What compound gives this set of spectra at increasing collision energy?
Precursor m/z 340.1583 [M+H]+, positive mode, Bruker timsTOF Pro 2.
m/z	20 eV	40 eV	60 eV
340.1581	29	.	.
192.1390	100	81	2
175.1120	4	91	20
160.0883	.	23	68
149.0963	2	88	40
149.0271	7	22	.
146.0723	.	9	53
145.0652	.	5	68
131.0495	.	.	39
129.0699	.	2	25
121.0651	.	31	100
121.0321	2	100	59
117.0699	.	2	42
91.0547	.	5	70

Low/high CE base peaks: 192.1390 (C12H18NO+) / 121.0651 (C8H9O+).
FORMULA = C17H25NO4S
SMILES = COc1ccc2c(c1)CC(C)N(C(=O)CCCS(C)(=O)=O)C2C
